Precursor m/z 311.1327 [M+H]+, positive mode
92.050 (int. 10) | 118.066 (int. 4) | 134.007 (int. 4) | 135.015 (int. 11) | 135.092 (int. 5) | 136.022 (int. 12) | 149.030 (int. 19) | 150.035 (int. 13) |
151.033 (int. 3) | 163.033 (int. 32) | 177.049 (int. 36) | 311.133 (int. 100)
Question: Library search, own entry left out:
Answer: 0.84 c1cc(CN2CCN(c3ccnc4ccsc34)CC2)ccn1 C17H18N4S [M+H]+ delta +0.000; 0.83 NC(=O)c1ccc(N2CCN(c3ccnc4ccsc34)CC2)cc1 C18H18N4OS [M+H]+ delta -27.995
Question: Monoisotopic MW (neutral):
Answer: 310.1252
Question: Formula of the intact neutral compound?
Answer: C17H18N4S
Question: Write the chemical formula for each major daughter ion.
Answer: 177.049 C9H9N2S+; 163.033 C8H7N2S+; 136.022 C7H6NS+; 135.015 C7H5NS+; 92.050 C6H6N+
Question: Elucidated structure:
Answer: c1ccc(CN2CCN(c3ccnc4ccsc34)CC2)nc1
Question: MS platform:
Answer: Bruker timsTOF Pro 2
Question: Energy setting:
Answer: 20/40/60 eV combined
Question: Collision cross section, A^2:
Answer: 174.2
